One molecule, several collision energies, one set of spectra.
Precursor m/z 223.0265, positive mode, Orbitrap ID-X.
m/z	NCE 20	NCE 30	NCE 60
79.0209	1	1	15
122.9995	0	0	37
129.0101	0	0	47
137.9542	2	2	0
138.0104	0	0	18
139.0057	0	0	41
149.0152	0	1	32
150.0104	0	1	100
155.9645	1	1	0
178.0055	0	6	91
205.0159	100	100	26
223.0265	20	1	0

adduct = [M+H]+
formula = C10H7ClN2O2
smiles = c1c(Cl)cccc1-c1[nH]ncc1C(=O)O
